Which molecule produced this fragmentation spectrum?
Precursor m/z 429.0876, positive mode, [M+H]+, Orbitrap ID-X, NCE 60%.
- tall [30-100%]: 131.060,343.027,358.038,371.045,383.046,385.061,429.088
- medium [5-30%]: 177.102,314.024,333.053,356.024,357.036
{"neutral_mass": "428.0807", "precursor_ion": "C21H19Cl2N4O2+", "fragments": "385.061 C19H15Cl2N4O+; 383.046 C19H13Cl2N4O+; 371.045 C18H13Cl2N4O+; 333.053 C18H10ClN4O+; 314.024 C16H10Cl2N3+", "formula": "C21H18Cl2N4O2", "rdbe": "14", "groups": "aniline nitrogen; benzene ring; pyridine; morpholine; imidazole; aryl chloride", "smiles": "Cn1c(=O)c(-c2nc3ccc(N4CCOCC4)cc3[nH]2)c(Cl)c2cc(Cl)ccc21", "name": "4,6-dichloro-1-methyl-3-[5-(4-morpholinyl)-1H-benzimidazol-2-yl]-2(1H)-quinolinone"}
